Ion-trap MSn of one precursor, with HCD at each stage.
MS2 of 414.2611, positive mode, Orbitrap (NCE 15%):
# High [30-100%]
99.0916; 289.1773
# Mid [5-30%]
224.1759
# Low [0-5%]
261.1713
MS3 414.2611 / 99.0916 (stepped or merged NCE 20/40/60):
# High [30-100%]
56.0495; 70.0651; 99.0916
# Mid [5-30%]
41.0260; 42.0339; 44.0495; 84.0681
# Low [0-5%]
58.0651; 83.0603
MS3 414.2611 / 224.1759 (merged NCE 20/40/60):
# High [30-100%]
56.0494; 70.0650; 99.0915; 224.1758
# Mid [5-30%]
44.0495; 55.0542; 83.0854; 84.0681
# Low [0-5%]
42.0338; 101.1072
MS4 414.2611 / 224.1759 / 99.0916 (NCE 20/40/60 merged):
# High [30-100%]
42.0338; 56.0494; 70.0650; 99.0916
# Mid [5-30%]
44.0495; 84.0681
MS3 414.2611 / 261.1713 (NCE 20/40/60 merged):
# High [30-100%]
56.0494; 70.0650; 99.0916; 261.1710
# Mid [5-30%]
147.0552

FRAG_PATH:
C21H32N7O2+, minus C16H21N5O2 gives C5H11N2+
C21H32N7O2+, minus C9H10N4O gives C12H22N3O+, minus C7H11NO gives C5H11N2+
What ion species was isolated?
[M+H]+
State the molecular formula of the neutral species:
C21H31N7O2
Candidate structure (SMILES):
CCOc1ccc(-n2nnnc2CN2CCN(C(=O)NC3CCCCC3)CC2)cc1
